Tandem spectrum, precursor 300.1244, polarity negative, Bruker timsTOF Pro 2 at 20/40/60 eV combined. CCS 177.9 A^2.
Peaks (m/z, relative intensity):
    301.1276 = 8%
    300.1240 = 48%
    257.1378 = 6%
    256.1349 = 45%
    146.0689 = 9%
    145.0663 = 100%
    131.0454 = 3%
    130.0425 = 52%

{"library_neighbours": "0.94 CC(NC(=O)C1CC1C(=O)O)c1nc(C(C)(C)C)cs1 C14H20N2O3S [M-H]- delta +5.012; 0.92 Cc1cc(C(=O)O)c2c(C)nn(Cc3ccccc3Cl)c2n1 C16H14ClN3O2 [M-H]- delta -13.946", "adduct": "[M-H]-", "formula": "C17H19NO4", "fragments": "256.1349 C16H18NO2-; 145.0663 C10H9O-; 130.0425 C9H6O-", "groups": "carboxylic acid, amide, benzene ring, piperidine, furan", "smiles": "CCc1ccc2occ(C(=O)N3CCCC(C(=O)O)C3)c2c1"}
